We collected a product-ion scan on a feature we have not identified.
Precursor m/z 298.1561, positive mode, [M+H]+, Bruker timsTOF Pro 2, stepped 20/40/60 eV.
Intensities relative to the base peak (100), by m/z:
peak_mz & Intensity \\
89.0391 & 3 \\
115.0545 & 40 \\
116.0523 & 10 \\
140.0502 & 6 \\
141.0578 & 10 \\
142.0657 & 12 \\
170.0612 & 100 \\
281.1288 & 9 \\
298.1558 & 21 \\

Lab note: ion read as [M+H]+, so M = 298.1561 - 1.0073 = 297.1488 Da.
Mass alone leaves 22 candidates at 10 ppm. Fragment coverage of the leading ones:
C8H21FN7O2P +3.3 ppm, 88%
C17H19N3O2 +3.7 ppm, 95%
C9H23N5O4S +5.9 ppm, 72%
C12H20ClN7 +6.6 ppm, 80%
C10H16FN9O +8.9 ppm, 91%
Scoring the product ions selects C17H19N3O2 (mass error +3.7 ppm, RDBE 10).
How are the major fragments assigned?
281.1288 C17H17N2O2+, loss of ammonia (H3N)
170.0612 C11H8NO+, loss of C6H12N2O
142.0657 C10H8N+, loss of C7H12N2O2
141.0578 C10H7N+, loss of C7H13N2O2
140.0502 C10H6N+, loss of C7H14N2O2
115.0545 C9H7+, loss of C8H13N3O2
It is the C17H19N3O2 compound drawn as CC1CN(C(=O)c2ccc(C3(C#N)CC3)cc2)CC1C(N)=O.
Remember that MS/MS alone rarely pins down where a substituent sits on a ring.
